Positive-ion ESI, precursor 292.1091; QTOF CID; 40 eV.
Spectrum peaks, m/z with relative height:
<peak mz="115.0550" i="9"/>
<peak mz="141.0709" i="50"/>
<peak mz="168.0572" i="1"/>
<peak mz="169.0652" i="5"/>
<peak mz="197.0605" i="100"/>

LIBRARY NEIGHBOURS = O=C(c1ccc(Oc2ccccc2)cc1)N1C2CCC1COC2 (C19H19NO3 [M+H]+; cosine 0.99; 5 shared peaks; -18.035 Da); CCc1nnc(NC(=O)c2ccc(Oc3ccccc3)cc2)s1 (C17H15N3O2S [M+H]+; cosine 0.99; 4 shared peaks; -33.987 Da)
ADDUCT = [M+H]+
FORMULA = C17H13N3O2
PRECURSOR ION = C17H14N3O2+
FRAGMENTS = 197.0605 C13H9O2+, 169.0652 C12H9O+, 141.0709 C11H9+
GROUPS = amide, benzene ring, pyrimidine
SMILES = O=C(Nc1ncccn1)c1ccc(Oc2ccccc2)cc1
